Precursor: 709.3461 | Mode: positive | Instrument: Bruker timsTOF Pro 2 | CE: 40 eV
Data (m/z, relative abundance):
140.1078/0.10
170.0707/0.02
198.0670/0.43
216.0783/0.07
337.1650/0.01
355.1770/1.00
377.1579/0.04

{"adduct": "[2M+H]+", "formula": "C19H22N4O3", "precursor_ion": "C38H45N8O6+", "fragments": "355.1770 C19H23N4O3+; 198.0670 C11H8N3O+; 140.1078 C8H14NO+", "smiles": "O=C(O)CCC1CCCCN1C(=O)c1cccc(Nc2cnccn2)c1"}
